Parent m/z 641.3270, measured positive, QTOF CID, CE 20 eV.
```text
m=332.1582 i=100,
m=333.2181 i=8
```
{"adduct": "[2M+Na]+", "formula": "C15H23N3O4", "rdbe": "6"}
